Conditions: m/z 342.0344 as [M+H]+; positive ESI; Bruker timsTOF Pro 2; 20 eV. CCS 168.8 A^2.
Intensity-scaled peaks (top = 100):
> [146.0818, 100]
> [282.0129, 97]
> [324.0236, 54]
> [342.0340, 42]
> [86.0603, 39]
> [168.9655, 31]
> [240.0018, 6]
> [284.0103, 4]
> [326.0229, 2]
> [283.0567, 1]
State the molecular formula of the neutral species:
C14H16BrNO4
Losses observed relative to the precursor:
H2O (water) to 324.0236, C2H4O2 (acetic acid) to 282.0129
Give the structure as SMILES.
O=C(O)CC1COCCN1C(=O)Cc1ccc(Br)cc1
